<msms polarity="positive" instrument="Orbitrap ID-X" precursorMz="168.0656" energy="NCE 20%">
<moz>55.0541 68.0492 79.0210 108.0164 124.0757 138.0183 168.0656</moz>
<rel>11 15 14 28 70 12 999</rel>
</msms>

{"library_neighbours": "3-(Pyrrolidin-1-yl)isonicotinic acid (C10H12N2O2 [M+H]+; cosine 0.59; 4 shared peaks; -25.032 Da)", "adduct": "[M+H]+", "candidate_formulas": "C8H9NO3 (+0.5 ppm), C6H11F2NS (+1.8 ppm)", "formula": "C8H9NO3", "fragments": "124.0757 C7H10NO+", "neutral_losses": "CO2 (carbon dioxide) to 124.0757", "groups": "carboxylic acid", "smiles": "Cc1nc(C2CC2)oc1C(=O)O"}
